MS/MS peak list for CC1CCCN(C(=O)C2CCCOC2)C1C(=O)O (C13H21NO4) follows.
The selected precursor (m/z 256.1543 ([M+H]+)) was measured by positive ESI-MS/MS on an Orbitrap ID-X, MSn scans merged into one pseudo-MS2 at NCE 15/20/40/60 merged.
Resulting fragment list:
strong (>30%): 70.065 [C4H8N+] 98.096 [C6H12N+] 144.102 [C7H14NO2+] 256.154 [C13H22NO4+]
medium (5-30%): 43.018 [C2H3O+] 57.070 [C4H9+] 67.054 [C5H7+] 85.065 [C5H9O+] 113.060 [C6H9O2+] 210.149 [C12H20NO2+] 238.144 [C13H20NO3+]
weak (<5%): 41.039 [C3H5+] 56.049 [C3H6N+] 69.070 [C5H9+] 82.065 [C5H8N+] 83.073 [C5H9N+]
